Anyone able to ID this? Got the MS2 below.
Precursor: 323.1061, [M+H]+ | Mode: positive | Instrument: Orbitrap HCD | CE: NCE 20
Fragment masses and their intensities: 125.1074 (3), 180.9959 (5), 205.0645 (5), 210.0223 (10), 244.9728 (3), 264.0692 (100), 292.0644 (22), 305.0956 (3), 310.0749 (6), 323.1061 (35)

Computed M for [M+H]+: 323.1061 - 1.0073 = 322.0988
Elemental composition C15H18N2O4S (+0.3 ppm, RDBE 8), picked from 38 formulas within 5 ppm.
My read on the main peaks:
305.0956 C15H17N2O3S+, loss of water (H2O)
292.0644 C14H14NO4S+, loss of methylamine (CH5N)
264.0692 C13H14NO3S+, loss of C2H5NO
210.0223 C9H8NO3S+, loss of C6H11NO
205.0645 C7H13N2O3S+, loss of C8H6O
180.9959 C8H5O3S+, loss of C7H14N2O
125.1074 C7H13N2+, loss of C8H6O4S
Cleavage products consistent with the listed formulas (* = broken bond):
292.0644 *C(=O)C1CCCN(S(=O)(=O)c2cccc3ccoc23)C1
264.0692 *C1CCCN(S(=O)(=O)c2cccc3ccoc23)C1
205.0645 *S(=O)(=O)N1CCCC(C(=O)NC)C1
180.9959 *S(=O)(=O)c1cccc2ccoc12
The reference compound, CNC(=O)C1CCCN(S(=O)(=O)c2cccc3ccoc23)C1, has the formula C15H18N2O4S.
